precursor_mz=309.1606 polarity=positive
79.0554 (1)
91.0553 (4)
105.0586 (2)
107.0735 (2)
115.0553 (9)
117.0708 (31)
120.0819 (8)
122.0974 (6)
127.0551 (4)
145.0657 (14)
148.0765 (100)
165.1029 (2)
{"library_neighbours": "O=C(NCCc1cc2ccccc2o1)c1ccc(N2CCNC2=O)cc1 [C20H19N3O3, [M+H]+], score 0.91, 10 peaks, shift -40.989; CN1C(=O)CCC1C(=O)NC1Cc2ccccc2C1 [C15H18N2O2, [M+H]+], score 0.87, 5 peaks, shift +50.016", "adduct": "[M+H]+", "neutral_mass": "308.1525", "formula": "C19H20N2O2", "precursor_ion": "C19H21N2O2+", "fragments": "148.0765 C9H10NO+; 145.0657 C10H9O+; 127.0551 C10H7+; 122.0974 C8H12N+; 120.0819 C8H10N+; 117.0708 C9H9+; 115.0553 C9H7+; 91.0553 C7H7+", "smiles": "O=C(NCCc1cc2ccccc2o1)c1ccc(N(C)C)cc1", "instrument": "Bruker timsTOF Pro 2", "collision_energy": "40 eV", "ccs": "177.1"}
